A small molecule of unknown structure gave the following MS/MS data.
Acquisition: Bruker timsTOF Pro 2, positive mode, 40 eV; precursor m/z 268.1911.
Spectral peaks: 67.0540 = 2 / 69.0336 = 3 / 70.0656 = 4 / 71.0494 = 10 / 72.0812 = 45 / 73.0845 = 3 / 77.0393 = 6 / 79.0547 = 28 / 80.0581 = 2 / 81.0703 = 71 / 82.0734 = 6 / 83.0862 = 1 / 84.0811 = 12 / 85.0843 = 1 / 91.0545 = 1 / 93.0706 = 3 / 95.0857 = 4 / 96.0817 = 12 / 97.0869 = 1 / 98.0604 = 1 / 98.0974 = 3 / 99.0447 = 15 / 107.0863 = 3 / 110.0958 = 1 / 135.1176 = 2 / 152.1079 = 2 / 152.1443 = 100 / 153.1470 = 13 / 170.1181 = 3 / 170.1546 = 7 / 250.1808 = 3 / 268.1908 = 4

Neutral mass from [M+H]+: 268.1911 - 1.0073 = 267.1838 Da.
The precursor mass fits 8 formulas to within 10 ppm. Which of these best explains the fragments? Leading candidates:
C15H25NO3 +1.4 ppm, 93%
C8H22FN7O2 +7.2 ppm, 25%
C13H22FN5 -7.9 ppm, 82%
The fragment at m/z 99.0447 argues against C13H22FN5, since only C15H25NO3 gives a fit, namely C5H7O2+.
best_formula=C15H25NO3 ppm_error=+1.4 rdbe=4
Annotated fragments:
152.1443 C10H18N+, loss of C5H8O3
99.0447 C5H7O2+, loss of C10H19NO
96.0817 C6H10N+, loss of C9H16O3
84.0811 C5H10N+, loss of C10H16O3
81.0703 C6H9+, loss of C9H17NO3
79.0547 C6H7+, loss of C9H19NO3
72.0812 C4H10N+, loss of C11H16O3
Fragment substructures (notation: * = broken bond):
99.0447 *C(=O)C1CCOC1
81.0703 *CC1(*)CCCC1
79.0547 *CC1(*)CCCC1
In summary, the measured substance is CC1(C)CN(C(=O)C2CCOC2)CC2(CCCC2)O1, of composition C15H25NO3.
